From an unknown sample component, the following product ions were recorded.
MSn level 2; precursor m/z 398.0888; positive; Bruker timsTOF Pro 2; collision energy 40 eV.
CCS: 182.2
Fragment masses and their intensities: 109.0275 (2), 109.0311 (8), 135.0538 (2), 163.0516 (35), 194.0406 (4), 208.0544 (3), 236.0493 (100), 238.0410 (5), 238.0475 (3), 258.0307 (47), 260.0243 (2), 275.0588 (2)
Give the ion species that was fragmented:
[M+Na]+
Determine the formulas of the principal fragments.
258.0307 C10H9N3NaO2S+; 236.0493 C10H10N3O2S+
Q: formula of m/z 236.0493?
C10H10N3O2S+
Give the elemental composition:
C16H17N5O4S
How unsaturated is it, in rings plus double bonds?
11
What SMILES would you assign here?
Cc1occc1-c1nnc(SCC(=O)NC(=O)NCc2ccco2)n1C
